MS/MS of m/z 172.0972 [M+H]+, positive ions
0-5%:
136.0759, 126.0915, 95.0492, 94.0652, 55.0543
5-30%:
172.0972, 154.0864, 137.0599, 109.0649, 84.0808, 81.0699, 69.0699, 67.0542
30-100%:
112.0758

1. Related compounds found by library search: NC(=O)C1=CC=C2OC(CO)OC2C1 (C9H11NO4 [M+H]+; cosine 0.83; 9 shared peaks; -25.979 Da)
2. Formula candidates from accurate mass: C8H13NO3 (+2.2 ppm)
3. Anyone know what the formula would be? C8H13NO3
4. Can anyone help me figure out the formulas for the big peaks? 112.0758 C6H10NO+, 84.0808 C5H10N+, 69.0699 C5H9+
5. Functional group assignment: carboxylic acid, lactam
6. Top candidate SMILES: O=C(O)CC1CCCCC(=O)N1
7. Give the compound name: 2-(7-oxoazepan-2-yl)acetic acid
8. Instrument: Orbitrap ID-X
9. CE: NCE 30
